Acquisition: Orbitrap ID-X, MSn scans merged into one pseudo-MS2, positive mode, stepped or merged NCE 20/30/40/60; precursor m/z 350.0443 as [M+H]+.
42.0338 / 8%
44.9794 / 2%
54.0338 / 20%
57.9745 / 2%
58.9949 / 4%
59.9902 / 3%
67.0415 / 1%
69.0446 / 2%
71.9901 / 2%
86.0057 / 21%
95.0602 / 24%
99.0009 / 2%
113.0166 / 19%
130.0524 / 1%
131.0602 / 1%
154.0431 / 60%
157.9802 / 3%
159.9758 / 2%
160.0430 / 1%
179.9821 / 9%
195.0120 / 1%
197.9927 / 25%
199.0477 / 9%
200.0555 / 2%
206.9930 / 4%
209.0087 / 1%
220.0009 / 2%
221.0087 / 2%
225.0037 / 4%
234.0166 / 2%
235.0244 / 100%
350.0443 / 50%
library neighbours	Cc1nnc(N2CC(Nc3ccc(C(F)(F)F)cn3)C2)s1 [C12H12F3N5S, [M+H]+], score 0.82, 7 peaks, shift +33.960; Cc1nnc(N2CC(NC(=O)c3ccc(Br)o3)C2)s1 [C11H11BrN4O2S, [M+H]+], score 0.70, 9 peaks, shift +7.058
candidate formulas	C12H13F2N3O3S2 (+1.1 ppm), C12H11ClF3N5S (-1.6 ppm), C8H12F4N5O2PS (-4.4 ppm); 64 CHNOPSFCl formulas within 5 ppm
formula	C12H11ClF3N5S
precursor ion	C12H12ClF3N5S+
fragments	235.0244 C9H7ClF3N2+; 154.0431 C6H8N3S+; 54.0338 C3H4N+
smiles	Cc1nnc(N2CC(Nc3ncc(C(F)(F)F)cc3Cl)C2)s1
